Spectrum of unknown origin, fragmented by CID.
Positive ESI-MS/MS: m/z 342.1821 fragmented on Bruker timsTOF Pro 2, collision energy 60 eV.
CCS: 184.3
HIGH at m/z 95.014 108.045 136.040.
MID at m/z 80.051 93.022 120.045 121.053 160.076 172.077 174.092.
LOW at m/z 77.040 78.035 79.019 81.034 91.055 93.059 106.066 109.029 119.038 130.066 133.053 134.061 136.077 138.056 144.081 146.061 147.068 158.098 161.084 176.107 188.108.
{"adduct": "[M+H]+", "formula": "C19H23N3O3", "smiles": "COc1ccc(C(=O)NCC2CCN(c3ccccc3OC)C2)cn1", "name": "6-methoxy-N-{[1-(2-methoxyphenyl)pyrrolidin-3-yl]methyl}pyridine-3-carboxamide"}
